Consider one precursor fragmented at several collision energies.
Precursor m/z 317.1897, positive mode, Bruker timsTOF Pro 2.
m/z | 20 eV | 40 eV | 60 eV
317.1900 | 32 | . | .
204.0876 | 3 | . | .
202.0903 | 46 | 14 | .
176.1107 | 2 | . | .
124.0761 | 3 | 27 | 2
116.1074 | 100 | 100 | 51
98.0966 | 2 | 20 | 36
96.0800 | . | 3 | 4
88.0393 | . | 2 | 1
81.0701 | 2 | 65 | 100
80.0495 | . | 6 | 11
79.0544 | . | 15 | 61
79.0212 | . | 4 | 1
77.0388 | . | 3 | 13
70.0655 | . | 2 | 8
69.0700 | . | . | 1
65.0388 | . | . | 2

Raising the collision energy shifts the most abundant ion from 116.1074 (C6H14NO+) to 81.0701 (C6H9+).
adduct: [M+H]+
fragments: 202.0903 C9H16NO2S+, 124.0761 C7H10NO+, 116.1074 C6H14NO+, 98.0966 C6H12N+, 81.0701 C6H9+, 80.0495 C5H6N+, 79.0544 C6H7+, 77.0388 C6H5+
formula: C15H28N2O3S
smiles: CCS(=O)C1CCCCC1NC(=O)N1CCCC(CO)C1
